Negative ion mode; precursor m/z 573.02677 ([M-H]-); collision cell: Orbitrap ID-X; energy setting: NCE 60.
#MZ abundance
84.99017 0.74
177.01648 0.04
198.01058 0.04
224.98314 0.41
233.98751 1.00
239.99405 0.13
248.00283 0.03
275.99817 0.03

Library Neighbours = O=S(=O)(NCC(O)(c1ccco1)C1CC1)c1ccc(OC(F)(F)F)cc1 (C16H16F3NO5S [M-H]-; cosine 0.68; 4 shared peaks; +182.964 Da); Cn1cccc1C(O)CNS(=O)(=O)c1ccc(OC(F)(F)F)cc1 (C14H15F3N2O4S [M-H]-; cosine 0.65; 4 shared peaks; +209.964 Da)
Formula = C24H19Cl2F3N2O5S
Precursor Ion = C24H18Cl2F3N2O5S-
Smiles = c1(OC(F)(F)F)ccc(S(=O)(=O)NC2COCC(n3c4ccc(Cl)cc4c4cc(Cl)ccc43)C2O)cc1
Name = Anticancer agent 7
